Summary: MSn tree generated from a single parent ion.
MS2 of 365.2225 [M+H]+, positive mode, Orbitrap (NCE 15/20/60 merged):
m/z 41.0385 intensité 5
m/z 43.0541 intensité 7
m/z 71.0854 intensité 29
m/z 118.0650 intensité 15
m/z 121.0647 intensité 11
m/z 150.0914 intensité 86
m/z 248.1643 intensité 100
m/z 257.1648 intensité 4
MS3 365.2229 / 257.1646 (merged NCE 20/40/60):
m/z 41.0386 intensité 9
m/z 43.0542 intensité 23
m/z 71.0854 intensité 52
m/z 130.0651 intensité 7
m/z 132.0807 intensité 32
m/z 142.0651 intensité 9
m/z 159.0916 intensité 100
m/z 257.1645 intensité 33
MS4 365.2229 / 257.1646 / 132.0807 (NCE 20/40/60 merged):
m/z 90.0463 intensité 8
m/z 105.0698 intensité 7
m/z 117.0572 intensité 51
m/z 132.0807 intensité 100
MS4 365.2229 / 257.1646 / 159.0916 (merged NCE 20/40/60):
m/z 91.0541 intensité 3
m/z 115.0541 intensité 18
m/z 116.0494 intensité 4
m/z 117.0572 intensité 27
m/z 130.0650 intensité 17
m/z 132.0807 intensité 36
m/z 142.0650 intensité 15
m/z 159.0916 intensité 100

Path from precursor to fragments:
C23H29N2O2+, minus C7H8O gives C16H21N2O+, minus C7H11NO gives C9H10N+
C23H29N2O2+, minus C7H8O gives C16H21N2O+, minus C6H10O gives C10H11N2+
- Candidate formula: C23H28N2O2
- Structure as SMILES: c1(C(CNC(=O)C(CC)CC)c2c[nH]c3ccccc23)ccc(OC)cc1
